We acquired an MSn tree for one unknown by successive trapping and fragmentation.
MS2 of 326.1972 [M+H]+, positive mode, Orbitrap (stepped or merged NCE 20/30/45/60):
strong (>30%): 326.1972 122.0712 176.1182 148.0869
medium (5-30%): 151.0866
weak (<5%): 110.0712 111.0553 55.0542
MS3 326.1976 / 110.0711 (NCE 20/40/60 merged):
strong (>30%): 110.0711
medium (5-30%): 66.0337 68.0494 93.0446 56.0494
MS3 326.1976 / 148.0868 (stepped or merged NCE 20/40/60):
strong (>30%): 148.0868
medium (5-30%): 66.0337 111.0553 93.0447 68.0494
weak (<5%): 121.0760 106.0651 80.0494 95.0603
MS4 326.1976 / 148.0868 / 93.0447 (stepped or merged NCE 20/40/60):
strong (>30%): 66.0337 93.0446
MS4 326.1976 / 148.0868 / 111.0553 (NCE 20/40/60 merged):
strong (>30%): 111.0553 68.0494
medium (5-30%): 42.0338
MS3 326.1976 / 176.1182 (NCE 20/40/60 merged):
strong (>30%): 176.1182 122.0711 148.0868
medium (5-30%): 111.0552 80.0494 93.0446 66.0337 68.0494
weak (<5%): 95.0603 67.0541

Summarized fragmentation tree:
C18H24N5O+, minus C13H16N2O gives C5H8N3+
C18H24N5O+, minus C10H14N2O gives C8H10N3+, minus C3H5N gives C5H5N2+
C18H24N5O+, minus C8H10N2O gives C10H14N3+
FORMULA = C18H23N5O
SMILES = Cc1ccnc(N2CCC(n3nc4c(cc3=O)CCCC4)CC2)n1
